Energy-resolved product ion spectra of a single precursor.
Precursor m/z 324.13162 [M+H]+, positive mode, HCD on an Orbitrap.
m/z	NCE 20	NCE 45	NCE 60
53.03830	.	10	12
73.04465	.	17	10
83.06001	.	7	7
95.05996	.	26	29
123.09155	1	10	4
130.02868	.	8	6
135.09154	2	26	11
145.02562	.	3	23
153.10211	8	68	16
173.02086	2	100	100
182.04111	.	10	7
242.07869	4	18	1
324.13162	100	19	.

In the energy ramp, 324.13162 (C16H17F3N3O+) starts as the base peak and 173.02086 (C8H4F3O+) ends as it.
Question: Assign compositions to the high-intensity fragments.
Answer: 242.07869 C12H11F3NO+, 173.02086 C8H4F3O+, 145.02562 C7H4F3+, 135.09154 C8H11N2+, 123.09155 C7H11N2+, 95.05996 C5H7N2+, 53.03830 C4H5+
Question: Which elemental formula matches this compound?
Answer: C16H16F3N3O
Question: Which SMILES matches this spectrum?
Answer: FC(F)(F)c1ccccc1C(=O)N1CC(Cn2cc(C)cn2)C1
